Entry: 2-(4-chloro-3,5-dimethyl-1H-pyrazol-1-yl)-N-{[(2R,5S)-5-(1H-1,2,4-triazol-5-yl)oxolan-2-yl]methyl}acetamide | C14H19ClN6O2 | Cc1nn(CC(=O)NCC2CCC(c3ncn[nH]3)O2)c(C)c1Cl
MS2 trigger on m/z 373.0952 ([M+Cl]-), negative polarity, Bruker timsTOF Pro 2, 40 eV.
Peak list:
-----
68.0267	34
81.0335	46
94.0425	52
108.0587	317
120.0584	30
129.0218	107
167.0937	1000
193.0754	22
207.0357	28
228.0566	88
319.1098	28
337.1202	136
-----
Ion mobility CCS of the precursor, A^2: 187.6
